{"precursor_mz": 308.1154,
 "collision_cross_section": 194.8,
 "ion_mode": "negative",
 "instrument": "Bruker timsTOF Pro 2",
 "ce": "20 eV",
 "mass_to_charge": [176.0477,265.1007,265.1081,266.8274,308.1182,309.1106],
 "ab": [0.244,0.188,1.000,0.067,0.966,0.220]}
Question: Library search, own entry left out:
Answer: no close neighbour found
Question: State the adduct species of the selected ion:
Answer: [M-H]-
Question: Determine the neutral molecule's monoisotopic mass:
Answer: 309.1226
Question: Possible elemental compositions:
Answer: C16H15N5O2 (+0.3 ppm), C12H20FNO7 (+1.0 ppm), C10H20ClF4N3O (-1.4 ppm), C11H16ClN9 (+3.1 ppm), C12H21ClFN3O3 (-9.3 ppm); 30 CHNOPSFCl formulas within 10 ppm
Question: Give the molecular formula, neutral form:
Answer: C16H15N5O2
Question: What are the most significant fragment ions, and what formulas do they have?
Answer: 265.1081 C15H13N4O-; 176.0477 C8H6N3O2-
Question: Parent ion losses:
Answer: CHNO (isocyanic acid) to 265.1081
Question: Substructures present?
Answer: amide, urea, benzene ring, pyrazole
Question: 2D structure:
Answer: NC(=O)Nc1cccc(NC(=O)Cn2ncc3ccccc32)c1
Question: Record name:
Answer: N-[3-(carbamoylamino)phenyl]-2-(1H-indazol-1-yl)acetamide
